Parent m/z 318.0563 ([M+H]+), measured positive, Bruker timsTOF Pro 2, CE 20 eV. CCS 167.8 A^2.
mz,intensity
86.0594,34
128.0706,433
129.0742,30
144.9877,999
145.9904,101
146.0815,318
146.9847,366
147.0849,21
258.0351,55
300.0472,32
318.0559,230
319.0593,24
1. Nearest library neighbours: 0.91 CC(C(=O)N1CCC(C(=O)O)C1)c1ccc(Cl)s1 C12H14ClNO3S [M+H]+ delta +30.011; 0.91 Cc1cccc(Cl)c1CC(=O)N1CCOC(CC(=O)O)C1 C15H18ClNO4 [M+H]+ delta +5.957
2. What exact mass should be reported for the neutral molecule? 317.0489
3. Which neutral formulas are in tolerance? C10H10F2N5O3P (+0.3 ppm), C13H16ClNO4S (+0.5 ppm), C22H7NO2 (+4.2 ppm), C9H9F2N7O2S (-5.1 ppm); 71 CHNOPSFCl formulas within 10 ppm
4. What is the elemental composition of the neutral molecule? C13H16ClNO4S
5. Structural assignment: C1C(CC(=O)O)OCCN1C(=O)C(C)c1ccc(Cl)s1
